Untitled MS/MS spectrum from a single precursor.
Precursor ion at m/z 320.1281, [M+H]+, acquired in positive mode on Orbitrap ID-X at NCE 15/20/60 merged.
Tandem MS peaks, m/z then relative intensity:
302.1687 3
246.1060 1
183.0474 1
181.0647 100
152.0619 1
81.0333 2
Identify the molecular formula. C20H17NO3
Top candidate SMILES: O=C(CC1c2ccccc2Oc2ccccc21)NCc1ccco1
